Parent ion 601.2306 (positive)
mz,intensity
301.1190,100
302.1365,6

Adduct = [2M+H]+
Formula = C16H16N2O4
Instrument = Bruker timsTOF Pro 2
Collision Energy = 40 eV
Ccs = 280.3
